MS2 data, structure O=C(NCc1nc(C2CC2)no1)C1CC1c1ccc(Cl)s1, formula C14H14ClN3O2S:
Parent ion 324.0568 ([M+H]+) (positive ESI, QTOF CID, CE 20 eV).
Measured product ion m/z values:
> 214.0091(3.6)
> 206.0928(8.1)
> 184.9827(98.7)
> 156.9878(17.6)
> 150.0139(100.0)
> 149.0062(13.7)
> 140.0823(7.7)
> 96.0451(4.0)
